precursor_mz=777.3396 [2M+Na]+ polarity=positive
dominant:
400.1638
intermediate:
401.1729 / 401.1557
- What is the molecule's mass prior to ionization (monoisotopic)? 377.1739
- Based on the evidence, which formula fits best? C22H23N3O3
- Instrument: Bruker timsTOF Pro 2
- Collision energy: 20 eV
- CCS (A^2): 268.0
